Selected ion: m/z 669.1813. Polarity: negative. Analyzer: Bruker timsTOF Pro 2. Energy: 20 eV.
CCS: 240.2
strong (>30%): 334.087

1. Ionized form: [2M-H]-
2. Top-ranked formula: C15H17N3O4S
3. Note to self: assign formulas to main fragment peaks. 334.087 C15H16N3O4S-
